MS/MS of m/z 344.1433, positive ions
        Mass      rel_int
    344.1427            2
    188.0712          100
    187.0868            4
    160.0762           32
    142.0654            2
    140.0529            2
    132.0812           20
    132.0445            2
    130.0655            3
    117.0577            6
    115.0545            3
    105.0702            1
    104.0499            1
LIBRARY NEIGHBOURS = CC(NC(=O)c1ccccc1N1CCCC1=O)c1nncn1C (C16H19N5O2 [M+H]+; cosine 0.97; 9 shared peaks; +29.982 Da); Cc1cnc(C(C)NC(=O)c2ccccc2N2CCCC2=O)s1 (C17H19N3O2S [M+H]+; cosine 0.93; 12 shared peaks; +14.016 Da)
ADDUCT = [M+H]+
NEUTRAL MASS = 343.1354
CANDIDATE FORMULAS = C10H23ClFN7OS (+0.8 ppm), C18H21N3O2S (+1.7 ppm), C9H22ClN7O5 (-3.1 ppm), C13H21F4N3OS (+5.5 ppm), C11H18FN9OS (+6.2 ppm); 59 CHNOPSFCl formulas within 10 ppm
FORMULA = C18H21N3O2S
FRAGMENTS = 188.0712 C11H10NO2+; 187.0868 C11H11N2O+; 160.0762 C10H10NO+; 132.0812 C9H10N+; 117.0577 C8H7N+
SMILES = CCC(NC(=O)c1ccccc1N1CCCC1=O)c1nc(C)cs1
INSTRUMENT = Bruker timsTOF Pro 2
COLLISION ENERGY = stepped 20/40/60 eV
CCS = 175.4
